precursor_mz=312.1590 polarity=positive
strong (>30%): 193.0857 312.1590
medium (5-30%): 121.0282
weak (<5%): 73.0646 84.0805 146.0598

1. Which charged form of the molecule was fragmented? [M+H]+
2. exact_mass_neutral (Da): 311.1521
3. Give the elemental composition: C19H21NO3
4. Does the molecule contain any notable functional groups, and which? amide; benzene ring
5. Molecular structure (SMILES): CCOCCOc1ccc(C(=O)N2CCc3ccccc32)cc1
6. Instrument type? Orbitrap ID-X
7. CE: 20% (normalized)
